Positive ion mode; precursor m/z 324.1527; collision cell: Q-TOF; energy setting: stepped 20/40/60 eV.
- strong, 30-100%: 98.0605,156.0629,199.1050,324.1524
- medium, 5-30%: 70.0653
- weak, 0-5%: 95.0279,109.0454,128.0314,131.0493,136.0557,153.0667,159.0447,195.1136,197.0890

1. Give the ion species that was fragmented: [M+H]+
2. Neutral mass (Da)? 323.1445
3. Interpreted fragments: 199.1050 C10H13F2N2+; 156.0629 C8H8F2N+; 98.0605 C5H8NO+; 70.0653 C4H8N+
4. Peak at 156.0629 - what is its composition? C8H8F2N+
5. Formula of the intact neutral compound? C16H19F2N3O2
6. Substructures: amide, lactam, aniline nitrogen, benzene ring, piperazine, aryl fluoride
7. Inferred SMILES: O=C1CCCC(C(=O)N2CCN(c3c(F)cccc3F)CC2)N1
8. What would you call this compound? (6R)-6-[4-(2,6-difluorophenyl)piperazine-1-carbonyl]piperidin-2-one
